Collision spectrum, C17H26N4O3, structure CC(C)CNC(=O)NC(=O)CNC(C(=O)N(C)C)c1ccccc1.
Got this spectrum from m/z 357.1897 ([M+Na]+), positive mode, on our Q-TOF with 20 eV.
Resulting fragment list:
211.047, 48 C10H8N2NaO2+ | 239.043, 100 C11H8N2NaO3+ |
284.101, 34 C13H15N3NaO3+ | 285.112, 2 |
357.183, 7
Ion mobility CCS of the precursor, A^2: 193.5
